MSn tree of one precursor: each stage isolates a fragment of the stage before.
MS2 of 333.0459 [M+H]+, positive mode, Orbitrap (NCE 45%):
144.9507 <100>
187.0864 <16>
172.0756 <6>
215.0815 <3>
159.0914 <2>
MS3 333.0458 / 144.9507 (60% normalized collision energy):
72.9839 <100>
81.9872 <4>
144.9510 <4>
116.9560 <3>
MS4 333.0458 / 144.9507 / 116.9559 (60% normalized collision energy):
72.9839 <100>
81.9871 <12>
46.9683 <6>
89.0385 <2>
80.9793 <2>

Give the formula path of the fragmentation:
C16H14ClN2O2S+, minus C11H12N2O gives C5H2ClOS+, minus CO gives C4H2ClS+
{"formula": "C16H13ClN2O2S", "smiles": "Cc1coc(-c2cc(NC(=O)c3ccc(Cl)s3)ccc2C)n1"}
